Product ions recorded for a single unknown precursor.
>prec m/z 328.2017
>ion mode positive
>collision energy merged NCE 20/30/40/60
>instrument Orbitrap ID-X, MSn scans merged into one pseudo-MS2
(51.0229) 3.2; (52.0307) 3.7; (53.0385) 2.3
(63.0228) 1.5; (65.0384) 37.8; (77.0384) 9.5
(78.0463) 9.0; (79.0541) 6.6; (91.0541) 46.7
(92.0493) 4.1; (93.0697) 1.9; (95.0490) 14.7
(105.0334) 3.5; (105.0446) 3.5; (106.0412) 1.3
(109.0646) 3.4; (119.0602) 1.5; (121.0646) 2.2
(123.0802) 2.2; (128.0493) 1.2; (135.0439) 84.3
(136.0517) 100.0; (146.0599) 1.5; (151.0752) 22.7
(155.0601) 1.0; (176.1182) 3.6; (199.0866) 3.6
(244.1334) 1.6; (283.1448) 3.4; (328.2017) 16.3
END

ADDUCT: [M+H]+
DIAGNOSTIC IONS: 91.0541 = benzyl/tropylium; 77.0384 = phenyl
FORMULA: C19H25N3O2
GROUPS: methoxy; tertiary amine; benzene ring; pyridine; piperazine
SMILES: COc1cccc(CN2CCN(Cc3cccnc3)CC2)c1OC
